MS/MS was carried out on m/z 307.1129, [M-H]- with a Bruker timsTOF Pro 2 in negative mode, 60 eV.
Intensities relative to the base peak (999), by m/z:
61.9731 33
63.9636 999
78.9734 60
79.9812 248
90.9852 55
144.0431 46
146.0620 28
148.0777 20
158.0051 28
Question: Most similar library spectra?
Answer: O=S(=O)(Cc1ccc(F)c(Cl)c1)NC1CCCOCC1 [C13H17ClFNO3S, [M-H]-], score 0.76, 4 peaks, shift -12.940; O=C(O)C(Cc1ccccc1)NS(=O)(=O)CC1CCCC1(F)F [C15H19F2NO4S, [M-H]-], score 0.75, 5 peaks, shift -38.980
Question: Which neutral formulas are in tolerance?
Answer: C15H20N2O3S (+2.3 ppm), C18H16F4 (+4.4 ppm), C12H19ClF2N4O (-4.4 ppm), C7H19ClF2N6O3 (+8.6 ppm); 40 CHNOPSFCl formulas within 10 ppm
Question: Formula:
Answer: C15H20N2O3S
Question: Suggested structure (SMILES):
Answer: CC(C)(C#N)CCS(=O)(=O)NC1c2ccccc2CC1O
